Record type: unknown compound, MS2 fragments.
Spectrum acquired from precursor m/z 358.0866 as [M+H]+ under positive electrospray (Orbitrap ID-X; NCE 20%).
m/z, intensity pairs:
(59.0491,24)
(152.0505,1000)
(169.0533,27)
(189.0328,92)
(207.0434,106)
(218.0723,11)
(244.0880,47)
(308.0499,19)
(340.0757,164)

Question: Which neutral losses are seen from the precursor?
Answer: H2O (water) to 340.0757
Question: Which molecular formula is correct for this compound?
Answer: C14H16FN3O5S
Question: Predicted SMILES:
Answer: COCCn1cc(S(=O)(=O)Nc2c(F)ccc(C)c2C(=O)O)cn1
Question: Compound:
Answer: 3-fluoro-2-[1-(2-methoxyethyl)-1H-pyrazole-4-sulfonamido]-6-methylbenzoic acid
